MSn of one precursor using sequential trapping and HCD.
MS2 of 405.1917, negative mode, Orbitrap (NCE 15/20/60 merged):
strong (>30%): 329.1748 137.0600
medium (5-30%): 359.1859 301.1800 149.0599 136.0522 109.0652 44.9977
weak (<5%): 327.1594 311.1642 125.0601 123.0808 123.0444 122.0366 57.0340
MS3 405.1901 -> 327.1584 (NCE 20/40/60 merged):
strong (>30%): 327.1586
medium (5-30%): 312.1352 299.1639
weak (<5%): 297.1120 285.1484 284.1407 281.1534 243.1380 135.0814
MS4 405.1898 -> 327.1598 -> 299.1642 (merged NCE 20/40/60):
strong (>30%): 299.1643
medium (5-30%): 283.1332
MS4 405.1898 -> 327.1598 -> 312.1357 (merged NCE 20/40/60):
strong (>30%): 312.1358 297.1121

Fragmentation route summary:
C22H29O7- -(C2H6O3)-> C20H23O4- -(CO)-> C19H23O3-
C22H29O7- -(C2H6O3)-> C20H23O4- -(CH3)-> C19H20O4-
Question: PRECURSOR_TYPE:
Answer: [M+HCOO]-
Question: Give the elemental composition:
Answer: C21H28O5
Question: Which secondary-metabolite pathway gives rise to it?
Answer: Terpenoids; Steroids; Pregnane steroids
Question: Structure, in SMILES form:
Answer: CC12CCC(=O)C=C1CCC1C2C(=O)CC2(C)C1CCC2(O)C(=O)CO
Question: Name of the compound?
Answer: cortisone
